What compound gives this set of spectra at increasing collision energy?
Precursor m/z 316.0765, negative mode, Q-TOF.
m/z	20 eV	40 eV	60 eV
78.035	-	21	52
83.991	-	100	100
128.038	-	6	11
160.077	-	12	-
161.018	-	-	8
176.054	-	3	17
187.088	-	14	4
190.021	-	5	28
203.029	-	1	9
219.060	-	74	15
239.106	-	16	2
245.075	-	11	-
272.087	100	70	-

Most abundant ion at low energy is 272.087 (C14H14N3OS-); at high energy it is 83.991 (C3H2NS-).
Ionized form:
[M-H]-
Neutral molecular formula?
C15H15N3O3S
Structure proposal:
O=C(O)c1cccc(C(=O)NC2(c3nccs3)CCCC2)n1
